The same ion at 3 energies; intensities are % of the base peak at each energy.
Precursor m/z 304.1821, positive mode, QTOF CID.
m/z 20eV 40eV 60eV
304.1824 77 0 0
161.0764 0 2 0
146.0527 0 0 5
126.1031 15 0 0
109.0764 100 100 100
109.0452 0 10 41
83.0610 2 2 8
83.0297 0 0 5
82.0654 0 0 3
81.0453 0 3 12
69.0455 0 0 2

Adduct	[M+H]+
Fragments	126.1031 C6H12N3+, 109.0764 C6H9N2+, 109.0452 C7H6F+
Formula	C17H22FN3O
Smiles	CC(CC(=O)NC(C)c1nccn1C)Cc1cccc(F)c1
